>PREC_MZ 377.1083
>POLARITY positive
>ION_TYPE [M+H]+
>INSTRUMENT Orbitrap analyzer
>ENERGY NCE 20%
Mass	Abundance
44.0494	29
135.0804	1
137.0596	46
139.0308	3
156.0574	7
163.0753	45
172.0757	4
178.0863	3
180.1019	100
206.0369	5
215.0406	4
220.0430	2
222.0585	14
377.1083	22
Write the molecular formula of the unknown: C19H21ClN2O2S
Suggested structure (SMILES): Oc1cc2c(cc1O)CN(C(=S)NCCc1ccc(Cl)cc1)CCC2
What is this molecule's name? TO0A0464
